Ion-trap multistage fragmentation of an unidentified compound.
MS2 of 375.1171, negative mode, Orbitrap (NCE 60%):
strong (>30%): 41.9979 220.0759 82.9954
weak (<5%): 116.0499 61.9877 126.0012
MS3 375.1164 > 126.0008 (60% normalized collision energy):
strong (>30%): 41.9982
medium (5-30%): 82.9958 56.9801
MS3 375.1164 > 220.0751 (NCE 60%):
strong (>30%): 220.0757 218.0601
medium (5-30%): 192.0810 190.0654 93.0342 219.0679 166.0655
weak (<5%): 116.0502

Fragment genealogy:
C22H19N2O2S- -(C7H9NOS)-> C15H10NO-
Question: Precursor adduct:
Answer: [M-H]-
Question: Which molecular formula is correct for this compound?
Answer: C22H20N2O2S
Question: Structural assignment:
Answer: COc1ccc(C(CNC(=O)c2cccs2)c2c[nH]c3ccccc23)cc1
